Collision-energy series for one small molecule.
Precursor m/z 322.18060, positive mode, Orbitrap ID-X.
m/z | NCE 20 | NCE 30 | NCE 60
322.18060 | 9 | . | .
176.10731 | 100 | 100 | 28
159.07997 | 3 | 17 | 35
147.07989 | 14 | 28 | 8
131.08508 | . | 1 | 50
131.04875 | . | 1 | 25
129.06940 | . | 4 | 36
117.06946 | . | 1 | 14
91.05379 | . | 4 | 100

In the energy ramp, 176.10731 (C11H14NO+) starts as the base peak and 91.05379 (C7H7+) ends as it.
1. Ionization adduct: [M+H]+
2. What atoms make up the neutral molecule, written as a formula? C21H23NO2
3. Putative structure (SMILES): O=C(CCCc1ccccc1)NCCCc1cc2ccccc2o1
4. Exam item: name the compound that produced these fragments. N-(3-(benzofuran-2-yl)propyl)-4-phenylbutanamide
